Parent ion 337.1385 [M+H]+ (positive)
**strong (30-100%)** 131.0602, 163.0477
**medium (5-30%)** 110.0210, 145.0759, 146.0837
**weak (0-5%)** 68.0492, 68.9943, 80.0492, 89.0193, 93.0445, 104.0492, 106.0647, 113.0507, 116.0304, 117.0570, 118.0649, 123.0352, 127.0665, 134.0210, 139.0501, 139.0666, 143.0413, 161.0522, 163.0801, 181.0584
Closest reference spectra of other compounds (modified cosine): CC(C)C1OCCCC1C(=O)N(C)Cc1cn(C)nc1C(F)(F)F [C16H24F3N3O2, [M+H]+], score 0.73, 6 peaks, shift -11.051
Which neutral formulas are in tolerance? C15H15F3N6 (+0.6 ppm), C15H23F2O4P (+3.0 ppm), C14H25ClF4S (+3.2 ppm); 30 CHNOPSFCl formulas within 5 ppm
Based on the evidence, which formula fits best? C15H15F3N6
Major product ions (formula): 163.0477 C6H6F3N2+; 104.0492 C7H6N+
Write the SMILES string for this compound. c1ccc(-c2cn(Cc3cc(C(F)(F)F)nn3C)nn2)cc1NC
Instrument: Orbitrap ID-X
Energy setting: 60% (normalized)
